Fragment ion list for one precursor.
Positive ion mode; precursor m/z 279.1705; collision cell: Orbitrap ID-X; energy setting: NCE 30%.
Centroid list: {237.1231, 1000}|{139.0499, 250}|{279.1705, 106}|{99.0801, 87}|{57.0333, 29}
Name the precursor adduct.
[M+H]+
What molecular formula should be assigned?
C15H22N2O3
Proposed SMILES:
CC(C)Oc1cncc(C(=O)NC2(C)CCCOC2)c1
